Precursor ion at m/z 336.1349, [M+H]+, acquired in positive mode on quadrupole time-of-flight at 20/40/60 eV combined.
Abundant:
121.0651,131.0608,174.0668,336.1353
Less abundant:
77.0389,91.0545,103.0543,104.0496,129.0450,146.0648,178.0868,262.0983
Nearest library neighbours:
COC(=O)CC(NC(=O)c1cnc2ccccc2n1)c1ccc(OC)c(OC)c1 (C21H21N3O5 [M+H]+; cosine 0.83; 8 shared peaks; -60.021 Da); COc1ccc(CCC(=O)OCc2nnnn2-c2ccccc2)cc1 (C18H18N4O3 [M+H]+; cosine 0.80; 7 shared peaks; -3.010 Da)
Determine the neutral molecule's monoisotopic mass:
335.1270
Formula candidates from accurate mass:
C19H17N3O3 (+1.9 ppm), C17H22NO4P (-3.0 ppm), C12H25F3NO2PS (-5.8 ppm), C14H23FNO5P (-6.5 ppm); 59 CHNOPSFCl formulas within 10 ppm
Elemental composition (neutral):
C19H17N3O3
Note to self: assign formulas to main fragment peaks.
174.0668 C9H8N3O+, 131.0608 C8H7N2+, 121.0651 C8H9O+
Give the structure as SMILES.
c1(C(=O)NC(CC(=O)OC)c2ccccc2)cnc2ccccc2n1
